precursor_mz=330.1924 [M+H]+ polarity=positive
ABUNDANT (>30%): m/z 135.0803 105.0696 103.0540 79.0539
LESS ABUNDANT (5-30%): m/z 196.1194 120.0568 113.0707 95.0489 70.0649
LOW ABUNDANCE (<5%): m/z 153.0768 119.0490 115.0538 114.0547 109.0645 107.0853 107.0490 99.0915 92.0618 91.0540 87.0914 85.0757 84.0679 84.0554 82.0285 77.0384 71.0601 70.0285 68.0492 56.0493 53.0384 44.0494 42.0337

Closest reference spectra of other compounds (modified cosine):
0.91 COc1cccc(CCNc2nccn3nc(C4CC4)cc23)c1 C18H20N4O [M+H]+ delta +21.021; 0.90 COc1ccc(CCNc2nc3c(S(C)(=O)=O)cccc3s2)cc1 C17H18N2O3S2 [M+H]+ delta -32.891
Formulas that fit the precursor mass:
C17H23N5O2 (-0.2 ppm), C12H26F3N5S (-3.0 ppm), C14H24FN5O3 (-3.6 ppm), C16H27NO6 (+3.9 ppm); 13 CHNOPSFCl formulas within 5 ppm
Identify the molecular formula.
C17H23N5O2
Mass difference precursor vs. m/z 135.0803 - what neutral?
C8H13N5O
What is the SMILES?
COc1cccc(C(C)N2CCN(C(=O)c3cnnn3C)CC2)c1
Substance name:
1-[1-(3-methoxyphenyl)ethyl]-4-(1-methyl-1H-1,2,3-triazole-5-carbonyl)piperazine
MS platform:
Orbitrap ID-X
Collision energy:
60% (normalized)
